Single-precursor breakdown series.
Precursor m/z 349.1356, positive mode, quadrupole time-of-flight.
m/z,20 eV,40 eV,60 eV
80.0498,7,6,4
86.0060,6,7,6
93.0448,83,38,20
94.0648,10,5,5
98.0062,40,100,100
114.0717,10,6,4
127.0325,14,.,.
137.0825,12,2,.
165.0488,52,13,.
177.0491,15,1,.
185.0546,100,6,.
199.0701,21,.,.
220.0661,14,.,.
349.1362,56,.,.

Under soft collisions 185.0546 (C8H10FN2S+) leads; under hard collisions 98.0062 (C4H4NS+) leads.
Question: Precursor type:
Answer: [M+H]+
Question: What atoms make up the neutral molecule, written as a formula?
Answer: C14H17FN8S
Question: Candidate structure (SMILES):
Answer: CN(CC1CC(F)CN1Cc1nccs1)c1ccc2nnnn2n1
